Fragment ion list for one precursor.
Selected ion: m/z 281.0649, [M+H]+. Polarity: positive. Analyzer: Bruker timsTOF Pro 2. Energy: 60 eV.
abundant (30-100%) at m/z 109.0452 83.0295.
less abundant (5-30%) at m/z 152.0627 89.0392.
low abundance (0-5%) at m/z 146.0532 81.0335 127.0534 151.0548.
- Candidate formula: C14H13FO3S
- Output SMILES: O(Cc1cccc(F)c1)c1ccc(S(C)(=O)=O)cc1
